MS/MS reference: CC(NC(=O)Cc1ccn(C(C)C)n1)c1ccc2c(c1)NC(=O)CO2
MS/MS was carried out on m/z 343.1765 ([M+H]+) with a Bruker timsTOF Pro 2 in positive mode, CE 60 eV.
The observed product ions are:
[77.038,101] <C6H5+>
[79.054,62] <C6H7+>
[81.045,160] <C4H5N2+>
[91.054,1000] <C7H7+>
[103.055,232] <C8H7+>
[106.065,184] <C7H8N+>
[118.065,94] <C8H8N+>
[119.049,598] <C8H7O+>
[120.054,306] <C6H6N3+>
[120.081,222] <C8H10N+>
[121.064,59] <C8H9O+>
[123.092,63] <C7H11N2+>
[130.065,89] <C9H8N+>
[131.050,89] <C9H7O+>
[133.053,100]
[134.060,56] <C8H8NO+>
[146.060,68] <C9H8NO+>
[148.076,430] <C9H10NO+>
[176.071,284] <C10H10NO2+>
Ion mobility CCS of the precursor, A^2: 192.1
